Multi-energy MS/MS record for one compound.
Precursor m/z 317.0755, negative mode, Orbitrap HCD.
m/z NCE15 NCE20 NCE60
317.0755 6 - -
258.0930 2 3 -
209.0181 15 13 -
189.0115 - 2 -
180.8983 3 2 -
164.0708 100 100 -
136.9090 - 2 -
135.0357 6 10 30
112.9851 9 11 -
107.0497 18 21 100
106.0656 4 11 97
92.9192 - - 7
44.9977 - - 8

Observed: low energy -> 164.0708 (C9H10NO2-) base peak; high energy -> 107.0497 (C7H7O-) base peak.
How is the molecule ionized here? [M-H]-. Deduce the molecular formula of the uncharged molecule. C16H15FN2O2S. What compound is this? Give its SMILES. Cc1ccccc1OCC(=O)NC(=S)Nc1ccccc1F.
